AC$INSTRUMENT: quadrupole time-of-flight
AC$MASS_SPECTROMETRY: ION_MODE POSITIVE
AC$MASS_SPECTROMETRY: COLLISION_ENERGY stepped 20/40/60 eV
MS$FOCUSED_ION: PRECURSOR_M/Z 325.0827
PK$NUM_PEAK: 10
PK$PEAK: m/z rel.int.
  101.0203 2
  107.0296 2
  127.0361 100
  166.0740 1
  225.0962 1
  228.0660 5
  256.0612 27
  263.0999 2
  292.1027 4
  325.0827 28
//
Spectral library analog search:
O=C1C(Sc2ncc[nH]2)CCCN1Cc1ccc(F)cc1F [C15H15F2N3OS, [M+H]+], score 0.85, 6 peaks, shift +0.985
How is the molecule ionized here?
[M+H]+
Possible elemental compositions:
C10H12N8O3S (+0.4 ppm), C13H8F4N6 (+2.4 ppm), C15H14F2N2O2S (+3.1 ppm), C12H18FO7P (-6.2 ppm), C9H17Cl2F3N4O (+7.0 ppm); 86 CHNOPSFCl formulas within 10 ppm
Anyone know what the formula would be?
C15H14F2N2O2S
RDB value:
9
SMILES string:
O=C1C(Sc2ncco2)CCCN1Cc1ccc(F)cc1F
